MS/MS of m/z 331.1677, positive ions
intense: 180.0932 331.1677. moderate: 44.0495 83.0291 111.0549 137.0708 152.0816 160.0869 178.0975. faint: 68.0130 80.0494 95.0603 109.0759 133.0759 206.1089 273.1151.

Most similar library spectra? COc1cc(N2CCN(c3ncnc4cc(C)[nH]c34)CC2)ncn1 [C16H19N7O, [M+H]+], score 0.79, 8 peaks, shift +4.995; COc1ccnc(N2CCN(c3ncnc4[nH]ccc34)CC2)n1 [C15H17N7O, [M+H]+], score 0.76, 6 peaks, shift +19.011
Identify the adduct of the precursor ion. [M+H]+
Possible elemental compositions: C16H19FN6O (0.0 ppm), C12H24F2N2O6 (+0.5 ppm), C18H22F4O (-0.8 ppm), C17H27ClO4 (+1.9 ppm), C19H18N6 (+3.4 ppm); 25 CHNOPSFCl formulas within 5 ppm
Based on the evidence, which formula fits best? C16H19FN6O
Best-matching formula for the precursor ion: C16H20FN6O+
Fragmentation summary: 180.0932 C9H11FN3+; 178.0975 C9H12N3O+; 152.0816 C7H10N3O+; 137.0708 C7H9N2O+; 111.0549 C5H7N2O+
SMILES: Cn1cnc(N2CCN(c3ncnc(C4CC4)c3F)CC2)cc1=O
Which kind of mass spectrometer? Orbitrap ID-X, MSn scans merged into one pseudo-MS2
Energy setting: stepped or merged NCE 20/40/45/60
